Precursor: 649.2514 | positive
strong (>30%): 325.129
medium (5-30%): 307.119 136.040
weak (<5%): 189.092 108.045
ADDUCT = [2M+H]+
NEUTRAL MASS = 324.1222
FORMULA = C17H16N4O3
PRECURSOR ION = C34H33N8O6+
FRAGMENTS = 325.129 C17H17N4O3+; 307.119 C17H15N4O2+; 136.040 C7H6NO2+; 108.045 C6H6NO+
SMILES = [nH]1c(CN(C)C(=O)c2ccn(C)c(=O)c2)nc2ccccc2c1=O
INSTRUMENT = Bruker timsTOF Pro 2
COLLISION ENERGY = 20/40/60 eV combined
CCS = 235.7
